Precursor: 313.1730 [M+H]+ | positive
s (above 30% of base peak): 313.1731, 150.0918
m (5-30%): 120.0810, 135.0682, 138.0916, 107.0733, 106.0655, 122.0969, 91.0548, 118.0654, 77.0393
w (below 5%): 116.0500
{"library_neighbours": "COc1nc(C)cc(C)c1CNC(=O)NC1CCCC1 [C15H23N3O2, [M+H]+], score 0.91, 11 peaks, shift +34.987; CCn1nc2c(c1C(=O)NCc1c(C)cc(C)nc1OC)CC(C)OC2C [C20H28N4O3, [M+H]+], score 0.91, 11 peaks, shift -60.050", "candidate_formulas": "C11H20N8O3 (-0.4 ppm), C16H22F2N2O2 (+2.5 ppm), C12H29N2O3PS (+6.6 ppm); 27 CHNOPSFCl formulas within 10 ppm", "formula": "C16H22F2N2O2", "precursor_ion": "C16H23F2N2O2+", "fragments": "150.0918 C9H12NO+; 135.0682 C8H9NO+; 120.0810 C8H10N+", "smiles": "COc1nc(C)cc(C)c1CNC(=O)C1CCC(F)(F)CC1", "instrument": "Bruker timsTOF Pro 2", "collision_energy": "20/40/60 eV combined", "ccs": "175.8"}
